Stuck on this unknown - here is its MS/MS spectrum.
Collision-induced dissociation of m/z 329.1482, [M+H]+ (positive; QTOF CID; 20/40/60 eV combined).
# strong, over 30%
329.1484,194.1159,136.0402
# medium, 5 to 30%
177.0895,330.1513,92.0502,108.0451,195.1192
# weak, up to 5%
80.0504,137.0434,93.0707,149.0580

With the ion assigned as [M+H]+, the free molecule has mass 329.1482 - 1.0073 = 328.1409.
Only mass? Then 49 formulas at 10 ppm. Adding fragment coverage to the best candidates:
C13H20F4N2O3 -0.2 ppm, 94%
C11H17FN8O3 +0.5 ppm, 94%
C12H21N6O3P -1.1 ppm, 94%
C16H19F3N2O2 +3.2 ppm, 94%
Fragment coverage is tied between C16H19F3N2O2 and C13H20F4N2O3; the assignment is C16H19F3N2O2 (+3.2 ppm, RDBE 7).
Assigned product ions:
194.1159 C9H15F3N+, loss of C7H5NO2
177.0895 C9H12F3+, loss of C7H8N2O2
136.0402 C7H6NO2+, loss of C9H14F3N
Suggested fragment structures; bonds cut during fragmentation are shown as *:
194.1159 *N1C2CCC1CC(CC(F)(F)F)C2
177.0895 *C1CCC(*)CC(CC(F)(F)F)C1
136.0402 *C(=O)c1cncc(C)c1O
Identified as 3-methyl-5-[3-(2,2,2-trifluoroethyl)-8-azabicyclo[3.2.1]octane-8-carbonyl]pyridin-4-ol (C16H19F3N2O2); SMILES: Cc1cncc(C(=O)N2C3CCC2CC(CC(F)(F)F)C3)c1O
